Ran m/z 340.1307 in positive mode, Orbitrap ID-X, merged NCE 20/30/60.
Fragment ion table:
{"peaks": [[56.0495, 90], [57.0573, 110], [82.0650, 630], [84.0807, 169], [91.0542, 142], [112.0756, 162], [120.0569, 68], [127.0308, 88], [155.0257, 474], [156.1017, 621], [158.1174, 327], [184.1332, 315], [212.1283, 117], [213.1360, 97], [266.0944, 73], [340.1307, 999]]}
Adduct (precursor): [M+H]+. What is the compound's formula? C17H22ClNO4. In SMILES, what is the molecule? CCOC(=O)C1CCN(C(=O)C(C)Oc2cccc(Cl)c2)CC1.
